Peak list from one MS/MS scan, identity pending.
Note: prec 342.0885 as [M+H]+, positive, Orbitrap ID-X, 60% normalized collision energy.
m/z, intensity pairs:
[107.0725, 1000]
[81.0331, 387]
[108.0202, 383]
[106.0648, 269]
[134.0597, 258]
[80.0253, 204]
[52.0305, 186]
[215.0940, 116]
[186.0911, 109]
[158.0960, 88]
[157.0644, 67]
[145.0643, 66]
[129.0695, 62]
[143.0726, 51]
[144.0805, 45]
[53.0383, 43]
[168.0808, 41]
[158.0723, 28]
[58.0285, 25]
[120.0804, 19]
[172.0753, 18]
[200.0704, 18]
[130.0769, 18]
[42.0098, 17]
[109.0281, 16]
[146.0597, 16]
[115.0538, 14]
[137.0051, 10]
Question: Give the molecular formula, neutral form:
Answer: C19H16ClNO3
Question: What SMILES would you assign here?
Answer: c1(C(=O)N(C)c2ccccc2)ccc(COc2ccccc2Cl)o1
